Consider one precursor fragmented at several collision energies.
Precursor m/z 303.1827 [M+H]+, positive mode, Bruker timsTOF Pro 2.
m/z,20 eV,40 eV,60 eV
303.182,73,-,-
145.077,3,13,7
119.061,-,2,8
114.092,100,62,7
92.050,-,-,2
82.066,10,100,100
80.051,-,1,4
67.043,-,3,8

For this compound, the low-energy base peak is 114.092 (C6H12NO+) and the high-energy base peak is 82.066 (C5H8N+).
FRAGMENTS	145.077 C9H9N2+, 114.092 C6H12NO+, 82.066 C5H8N+
FORMULA	C16H22N4O2
SMILES	COC1CC(C(=O)NCc2cn3cccc(C)c3n2)N(C)C1
